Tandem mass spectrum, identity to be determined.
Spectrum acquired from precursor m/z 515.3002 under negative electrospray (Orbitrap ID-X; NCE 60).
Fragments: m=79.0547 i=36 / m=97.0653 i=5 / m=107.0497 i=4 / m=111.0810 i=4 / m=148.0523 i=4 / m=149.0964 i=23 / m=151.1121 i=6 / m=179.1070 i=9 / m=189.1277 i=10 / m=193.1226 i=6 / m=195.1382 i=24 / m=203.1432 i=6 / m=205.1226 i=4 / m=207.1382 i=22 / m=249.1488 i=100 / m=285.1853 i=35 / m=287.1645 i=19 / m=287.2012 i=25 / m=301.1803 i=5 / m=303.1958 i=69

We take [M-H]-, so the intact neutral weighs 515.3002 + 1.0073 = 516.3075 Da.
Candidate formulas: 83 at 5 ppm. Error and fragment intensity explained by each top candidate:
C31H45FO3S +0.3 ppm, 100%
C24H45N4O6P -0.4 ppm, 100%
C23H41FN6O6 +0.6 ppm, 100%
C28H43F3O5 +2.4 ppm, 100%
C30H44O7 -2.4 ppm, 100%
Equal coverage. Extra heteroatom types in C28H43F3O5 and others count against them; C30H44O7 stands (-2.4 ppm, RDBE 9).
Interpreting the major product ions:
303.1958 C19H27O3-, loss of C11H16O4
287.2012 C19H27O2-, loss of C11H16O5
285.1853 C19H25O2-, loss of C11H18O5
249.1488 C15H21O3-, loss of C15H22O4
79.0547 C6H7-, loss of C24H36O7
These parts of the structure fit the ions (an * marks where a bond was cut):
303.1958 *C1(C)CC(=O)C2=C(C(O)CC3C2(C)CCC(O)C3(C)C)C1(*)C
249.1488 *CC(=O)C1=C(*)C(O)CC2C1(C)CCC(O)C2(C)C
Natural-product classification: Terpenoids > Triterpenoids
Common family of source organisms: Ganodermataceae
Solution: Ganoderic acid B (C30H44O7), SMILES O=C(O)C(C)CC(=O)CC(C)C1CC(=O)C2(C)C3=C(C(=O)CC12C)C1(C)CCC(O)C(C)(C)C1CC3O.
